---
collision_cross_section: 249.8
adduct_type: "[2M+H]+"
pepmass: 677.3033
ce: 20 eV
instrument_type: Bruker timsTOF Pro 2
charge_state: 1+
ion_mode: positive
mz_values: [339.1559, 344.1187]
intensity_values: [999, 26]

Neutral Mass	338.1478
Formula	C16H22N2O6
Fragments	339.1559 C16H23N2O6+
Smiles	OC1CN(C(=O)c2ccc(OC)cc2OC)CC1N(C)CC(=O)O
